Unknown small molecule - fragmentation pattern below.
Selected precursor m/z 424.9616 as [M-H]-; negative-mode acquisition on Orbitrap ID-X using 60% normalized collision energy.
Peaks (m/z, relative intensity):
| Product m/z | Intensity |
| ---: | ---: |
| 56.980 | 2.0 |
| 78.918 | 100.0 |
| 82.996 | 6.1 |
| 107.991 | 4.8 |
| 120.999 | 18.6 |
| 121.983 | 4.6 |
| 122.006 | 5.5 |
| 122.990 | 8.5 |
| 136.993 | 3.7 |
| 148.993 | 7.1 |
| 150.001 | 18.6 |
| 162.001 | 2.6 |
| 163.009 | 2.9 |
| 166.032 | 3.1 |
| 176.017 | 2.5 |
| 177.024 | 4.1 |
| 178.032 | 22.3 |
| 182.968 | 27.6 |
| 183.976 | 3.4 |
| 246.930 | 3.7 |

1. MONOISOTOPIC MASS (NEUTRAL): 425.9707
2. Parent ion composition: C16H14BrN2O3S2-
3. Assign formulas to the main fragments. 182.968 C6H3N2OS2-, 178.032 C9H8NOS-, 150.001 C7H4NOS-, 120.999 C6H3NS-, 78.918 Br-
4. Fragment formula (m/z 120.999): C6H3NS-
5. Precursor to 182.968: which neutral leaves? C10H11BrO2
6. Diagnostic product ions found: 78.918 = bromide
7. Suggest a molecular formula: C16H15BrN2O3S2
8. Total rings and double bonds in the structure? 10
9. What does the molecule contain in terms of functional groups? aniline nitrogen; sulfonamide; benzene ring; thiophene; aryl bromide
10. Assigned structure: n1oc(-c2csc(S(=O)(=O)Nc3ccc(C)cc3Br)c2)cc1CC
